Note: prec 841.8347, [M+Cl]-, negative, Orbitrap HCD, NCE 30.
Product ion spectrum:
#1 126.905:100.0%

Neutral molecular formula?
C18H24I3N3O9
Give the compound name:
ioversol
Q: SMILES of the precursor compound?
O=C(NCC(O)CO)c1c(I)c(C(=O)NCC(O)CO)c(I)c(N(CCO)C(=O)CO)c1I
